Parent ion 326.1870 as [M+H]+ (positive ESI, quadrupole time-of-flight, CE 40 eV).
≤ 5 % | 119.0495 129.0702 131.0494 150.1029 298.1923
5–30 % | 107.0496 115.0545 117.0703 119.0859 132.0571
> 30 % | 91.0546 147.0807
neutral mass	325.1790
precursor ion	C19H24N3O2+
formula	C19H23N3O2
smiles	COc1cccc(C2(C(=O)N3CCCC(c4ccn[nH]4)C3)CC2)c1
